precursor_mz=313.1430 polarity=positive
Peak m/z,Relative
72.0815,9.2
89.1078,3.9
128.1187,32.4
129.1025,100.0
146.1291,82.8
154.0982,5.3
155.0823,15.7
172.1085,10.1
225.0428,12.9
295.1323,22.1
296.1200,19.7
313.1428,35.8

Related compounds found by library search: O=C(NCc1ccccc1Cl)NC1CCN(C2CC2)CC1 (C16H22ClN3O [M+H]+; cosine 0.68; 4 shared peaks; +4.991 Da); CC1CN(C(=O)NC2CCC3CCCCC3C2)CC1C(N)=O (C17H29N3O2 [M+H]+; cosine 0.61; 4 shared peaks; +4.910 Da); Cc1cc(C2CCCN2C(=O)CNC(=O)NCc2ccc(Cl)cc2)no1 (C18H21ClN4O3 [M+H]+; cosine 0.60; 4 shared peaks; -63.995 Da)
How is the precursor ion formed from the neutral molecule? [M+H]+
Formulas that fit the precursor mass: C9H18F2N6O4 (-0.1 ppm), C14H21ClN4O2 (+1.3 ppm), C12H17FN6O3 (+3.5 ppm), C13H22F2O6 (-8.7 ppm), C10H17ClN10 (+9.9 ppm); 41 CHNOPSFCl formulas within 10 ppm
Which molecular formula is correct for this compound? C14H21ClN4O2
Proposed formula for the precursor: C14H22ClN4O2+
Identify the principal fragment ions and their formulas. 295.1323 C14H20ClN4O+; 225.0428 C10H10ClN2O2+; 172.1085 C7H14N3O2+; 155.0823 C7H11N2O2+; 146.1291 C6H16N3O+; 129.1025 C6H13N2O+; 128.1187 C6H14N3+; 72.0815 C4H10N+
Predicted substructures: amide; primary amine; urea; benzene ring; aryl chloride
Write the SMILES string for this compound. CC(C)(N)CNC(=O)CNC(=O)NCc1ccc(Cl)cc1
Instrument: Bruker timsTOF Pro 2
CE: 20 eV
CCS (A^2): 164.6
